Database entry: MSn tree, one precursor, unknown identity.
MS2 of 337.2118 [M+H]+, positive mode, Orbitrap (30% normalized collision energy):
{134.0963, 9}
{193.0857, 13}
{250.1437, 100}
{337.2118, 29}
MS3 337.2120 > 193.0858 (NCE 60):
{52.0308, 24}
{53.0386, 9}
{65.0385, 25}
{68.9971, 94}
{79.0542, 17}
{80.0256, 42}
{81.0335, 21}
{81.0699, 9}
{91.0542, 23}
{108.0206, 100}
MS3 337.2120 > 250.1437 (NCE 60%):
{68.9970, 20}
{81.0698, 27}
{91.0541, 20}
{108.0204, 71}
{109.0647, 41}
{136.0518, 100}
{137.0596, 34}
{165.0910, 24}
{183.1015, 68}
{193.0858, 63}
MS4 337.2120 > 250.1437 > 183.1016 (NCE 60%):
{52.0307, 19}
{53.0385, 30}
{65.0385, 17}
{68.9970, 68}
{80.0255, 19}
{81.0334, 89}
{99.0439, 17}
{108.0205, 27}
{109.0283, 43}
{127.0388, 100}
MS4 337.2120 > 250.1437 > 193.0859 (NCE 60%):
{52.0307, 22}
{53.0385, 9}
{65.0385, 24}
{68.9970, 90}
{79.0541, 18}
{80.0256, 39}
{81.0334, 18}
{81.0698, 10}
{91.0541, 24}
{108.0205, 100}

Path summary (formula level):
C18H29N2O4+ -(C7H16N2O)-> C11H13O3+
C18H29N2O4+ -(C4H9NO)-> C14H20NO3+ -(C3H7N)-> C11H13O3+
{"formula": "C18H28N2O4", "smiles": "CCOc1cc(OCC)cc(C(=O)NCCCN2CCOCC2)c1"}
